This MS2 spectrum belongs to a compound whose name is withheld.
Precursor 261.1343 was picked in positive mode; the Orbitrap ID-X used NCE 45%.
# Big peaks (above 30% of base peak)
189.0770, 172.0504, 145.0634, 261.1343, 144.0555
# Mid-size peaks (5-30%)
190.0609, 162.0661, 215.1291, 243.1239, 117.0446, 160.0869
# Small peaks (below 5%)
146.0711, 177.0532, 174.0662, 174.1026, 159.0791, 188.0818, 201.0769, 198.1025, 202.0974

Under [M+H]+, neutral M equals 261.1343 - 1.0073 = 260.1270 Da.
7 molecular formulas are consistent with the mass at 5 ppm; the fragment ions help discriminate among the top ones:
C13H16N4O2 -1.2 ppm, 100%
C8H17ClN8 +2.1 ppm, 30%
C8H16F4N4O +3.8 ppm, 69%
The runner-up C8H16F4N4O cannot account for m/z 215.1291, which C13H16N4O2 explains as C12H15N4+.
Scoring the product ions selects C13H16N4O2 (mass error -1.2 ppm, RDBE 8).
Peak-by-peak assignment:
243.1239 C13H15N4O+, loss of water (H2O)
215.1291 C12H15N4+, loss of CH2O2
189.0770 C9H9N4O+, loss of C4H8O
172.0504 C9H6N3O+, loss of C4H11NO
146.0711 C8H8N3+, loss of C5H9NO2
145.0634 C8H7N3+, loss of C5H10NO2
144.0555 C8H6N3+, loss of C5H11NO2
Bond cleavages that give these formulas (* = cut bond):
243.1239 *CC(CC)NC(=O)c1ccc2c(N)ncnc2c1
189.0770 *NC(=O)c1ccc2c(N)ncnc2c1
172.0504 *C(=O)c1ccc2c(N)ncnc2c1
146.0711 *c1ccc2c(N)ncnc2c1
So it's CCC(CO)NC(=O)c1ccc2c(N)ncnc2c1, which fits C13H16N4O2.
